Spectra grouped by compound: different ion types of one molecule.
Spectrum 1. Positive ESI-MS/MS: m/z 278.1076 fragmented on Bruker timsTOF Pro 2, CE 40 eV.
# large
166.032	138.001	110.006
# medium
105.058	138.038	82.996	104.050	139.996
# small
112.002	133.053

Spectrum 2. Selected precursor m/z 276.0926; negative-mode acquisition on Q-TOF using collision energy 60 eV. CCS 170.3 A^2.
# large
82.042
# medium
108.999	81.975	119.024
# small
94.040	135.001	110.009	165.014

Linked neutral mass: 277.1003 from 278.1076 as [M+H]+, 277.0999 from 276.0926 as [M-H]-
{"formula": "C12H15N5OS", "fragments": "from the [M-H]- precursor, 135.001 C6H3N2S-; 119.024 C6H3N2O-; 108.999 C5H3NS-; 94.040 C4H4N3-; 82.042 C3H4N3-", "smiles": "CCSc1ccc(C(=O)NCCc2nnc[nH]2)cn1"}
